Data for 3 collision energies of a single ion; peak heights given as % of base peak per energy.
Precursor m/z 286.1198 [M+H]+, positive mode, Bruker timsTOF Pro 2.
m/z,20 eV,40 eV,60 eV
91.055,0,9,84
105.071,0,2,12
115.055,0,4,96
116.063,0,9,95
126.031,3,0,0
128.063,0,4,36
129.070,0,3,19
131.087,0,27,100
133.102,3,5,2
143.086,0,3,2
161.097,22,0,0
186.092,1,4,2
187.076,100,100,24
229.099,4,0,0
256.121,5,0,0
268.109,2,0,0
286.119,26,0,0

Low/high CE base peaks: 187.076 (C12H11O2+) / 131.087 (C10H11+).
Q: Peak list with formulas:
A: 187.076 C12H11O2+; 161.097 C11H13O+; 131.087 C10H11+; 129.070 C10H9+; 128.063 C10H8+; 116.063 C9H8+; 115.055 C9H7+
Q: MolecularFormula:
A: C15H15N3O3
Q: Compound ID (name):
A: 3,5,6-trimethyl-N-(4-methyl-1,2,5-oxadiazol-3-yl)-1-benzofuran-2-carboxamide
Q: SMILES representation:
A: Cc1cc2oc(C(=O)Nc3nonc3C)c(C)c2cc1C
